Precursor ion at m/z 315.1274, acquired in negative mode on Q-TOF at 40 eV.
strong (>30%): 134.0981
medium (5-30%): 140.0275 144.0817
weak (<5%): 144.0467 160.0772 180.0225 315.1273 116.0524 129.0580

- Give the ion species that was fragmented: [M-H]-
- What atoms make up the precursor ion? C18H20ClN2O-
- Assign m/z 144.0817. C10H10N-
- Which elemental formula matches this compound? C18H21ClN2O
- RDB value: 9
- What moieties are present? amide, aniline nitrogen, benzene ring, aryl chloride
- Structural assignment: CCc1cccc(C)c1NC(=O)CNc1cccc(Cl)c1C
